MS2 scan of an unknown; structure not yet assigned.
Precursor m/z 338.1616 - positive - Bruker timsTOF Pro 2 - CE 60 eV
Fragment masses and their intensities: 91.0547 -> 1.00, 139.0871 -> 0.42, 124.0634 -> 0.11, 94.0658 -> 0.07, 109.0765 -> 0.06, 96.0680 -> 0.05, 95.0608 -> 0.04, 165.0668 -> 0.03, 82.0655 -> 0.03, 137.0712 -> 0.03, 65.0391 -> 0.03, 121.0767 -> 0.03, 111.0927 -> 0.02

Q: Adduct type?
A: [M+H]+
Q: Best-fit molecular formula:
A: C18H19N5O2
Q: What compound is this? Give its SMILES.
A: Cc1ccn(C)c(=O)c1NC(=O)Nc1ccn(Cc2ccccc2)n1
